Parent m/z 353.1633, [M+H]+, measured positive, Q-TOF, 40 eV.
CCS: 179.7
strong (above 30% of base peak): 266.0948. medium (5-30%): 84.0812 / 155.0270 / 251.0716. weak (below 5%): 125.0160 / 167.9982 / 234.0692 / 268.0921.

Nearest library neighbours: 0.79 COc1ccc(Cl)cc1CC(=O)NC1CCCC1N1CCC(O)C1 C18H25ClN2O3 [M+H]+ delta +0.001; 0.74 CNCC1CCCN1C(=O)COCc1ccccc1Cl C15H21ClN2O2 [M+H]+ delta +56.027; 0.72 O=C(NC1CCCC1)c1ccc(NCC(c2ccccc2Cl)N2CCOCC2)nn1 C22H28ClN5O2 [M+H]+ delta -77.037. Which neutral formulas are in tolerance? C18H25ClN2O3 (+1.9 ppm), C14H23F3N4OS (+4.4 ppm), C19H28O2S2 (+8.4 ppm); 60 CHNOPSFCl formulas within 10 ppm. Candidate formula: C18H25ClN2O3. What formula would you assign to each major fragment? 266.0948 C14H17ClNO2+, 234.0692 C13H13ClNO+, 155.0270 C8H8ClO+, 84.0812 C5H10N+. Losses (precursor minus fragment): C4H9NO (morpholine) to 266.0948. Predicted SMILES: c1cc(OC)c(CC(=O)N2CCCC2CN2CCOCC2)cc1Cl.
